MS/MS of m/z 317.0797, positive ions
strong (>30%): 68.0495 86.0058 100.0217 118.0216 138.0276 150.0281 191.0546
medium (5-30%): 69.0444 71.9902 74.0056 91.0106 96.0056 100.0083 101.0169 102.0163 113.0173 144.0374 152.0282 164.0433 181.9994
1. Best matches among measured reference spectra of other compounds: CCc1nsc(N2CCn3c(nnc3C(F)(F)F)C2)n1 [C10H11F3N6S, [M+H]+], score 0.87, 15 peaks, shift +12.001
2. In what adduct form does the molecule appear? [M+H]+
3. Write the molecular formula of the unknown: C11H11F3N6S
4. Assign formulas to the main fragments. 150.0281 C4H3F3N3+; 138.0276 C3H3F3N3+; 118.0216 C3H2F2N3+
5. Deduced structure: FC(F)(F)c1nnc2n1CCN(c1nc(C3CC3)ns1)C2
6. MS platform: Bruker timsTOF Pro 2
7. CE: 60 eV
8. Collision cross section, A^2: 165.3
